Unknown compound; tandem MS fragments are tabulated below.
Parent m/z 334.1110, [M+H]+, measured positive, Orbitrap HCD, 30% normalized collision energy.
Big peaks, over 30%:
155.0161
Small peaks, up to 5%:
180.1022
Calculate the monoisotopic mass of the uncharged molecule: 333.1035
Formula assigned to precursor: C17H20NO4S+
MS2 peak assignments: 180.1022 C10H14NO2+, 155.0161 C7H7O2S+
Fragment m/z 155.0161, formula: C7H7O2S+
Seeing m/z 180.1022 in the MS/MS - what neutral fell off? C7H6O2S
Give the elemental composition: C17H19NO4S
Rings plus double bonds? 9
Structural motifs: carboxylic acid; tertiary amine; benzene ring; thiophene
Output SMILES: c1(C)sc(C(=O)O)cc1CN(C)CC1COc2ccccc2O1
